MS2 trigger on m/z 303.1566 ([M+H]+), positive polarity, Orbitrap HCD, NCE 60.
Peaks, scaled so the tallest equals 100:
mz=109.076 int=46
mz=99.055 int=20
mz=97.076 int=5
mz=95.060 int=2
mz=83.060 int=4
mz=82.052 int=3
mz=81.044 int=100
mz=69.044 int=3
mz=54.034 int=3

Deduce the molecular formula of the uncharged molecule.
C14H18N6O2
Deduced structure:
CCn1nccc1CN(CCO)c1ncnc2onc(C)c12
